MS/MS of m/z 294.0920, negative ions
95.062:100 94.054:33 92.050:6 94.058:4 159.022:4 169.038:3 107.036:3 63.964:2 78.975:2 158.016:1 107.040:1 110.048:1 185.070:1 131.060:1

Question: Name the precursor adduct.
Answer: [M-H]-
Question: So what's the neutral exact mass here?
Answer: 295.0991
Question: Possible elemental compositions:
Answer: C13H17N3O3S (+0.7 ppm), C16H13F4N (+2.9 ppm), C8H12F3N7O2 (-4.0 ppm), C11H22NO4PS (-4.9 ppm), C8H17F4N3O2S (+5.1 ppm); 36 CHNOPSFCl formulas within 10 ppm
Question: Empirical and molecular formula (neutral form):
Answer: C13H17N3O3S
Question: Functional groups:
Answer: aniline nitrogen, sulfonamide, benzene ring, pyrazole
Question: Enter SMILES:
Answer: CCOc1ccccc1NS(=O)(=O)c1c(C)n[nH]c1C
Question: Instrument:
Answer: Bruker timsTOF Pro 2
Question: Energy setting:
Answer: 60 eV
Question: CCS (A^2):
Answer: 164.5
